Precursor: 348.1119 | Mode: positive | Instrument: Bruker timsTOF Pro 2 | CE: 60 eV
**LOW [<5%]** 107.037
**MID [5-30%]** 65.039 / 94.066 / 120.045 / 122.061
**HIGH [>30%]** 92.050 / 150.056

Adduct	[M+H]+
Precursor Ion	C17H19ClN3O3+
Formula	C17H18ClN3O3
Smiles	C(=O)(Nc1ccc(Cl)c(C(=O)N(C)C)c1)c1ccc(C)n(C)c1=O
